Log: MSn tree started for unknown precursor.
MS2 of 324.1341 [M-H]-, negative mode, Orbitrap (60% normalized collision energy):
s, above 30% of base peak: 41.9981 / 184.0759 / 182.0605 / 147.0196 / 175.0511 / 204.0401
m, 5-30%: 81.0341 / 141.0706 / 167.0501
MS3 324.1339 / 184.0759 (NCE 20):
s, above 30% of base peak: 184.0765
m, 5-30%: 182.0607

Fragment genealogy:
C18H18N3O3-, minus C6H8N2O2 gives C12H10NO-
{"formula": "C18H19N3O3", "class": "Pyridines and derivatives / Pyridinecarboxylic acids and derivatives", "smiles": "CNC(=O)c1cc(C(=O)NC2CC2)cn(Cc2ccccc2)c1=O"}
